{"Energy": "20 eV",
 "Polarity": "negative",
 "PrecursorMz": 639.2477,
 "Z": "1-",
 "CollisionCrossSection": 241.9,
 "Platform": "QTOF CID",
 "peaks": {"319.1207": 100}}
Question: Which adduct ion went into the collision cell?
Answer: [2M-H]-
Question: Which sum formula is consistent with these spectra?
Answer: C18H16N4O2
Question: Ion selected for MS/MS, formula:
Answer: C36H31N8O4-
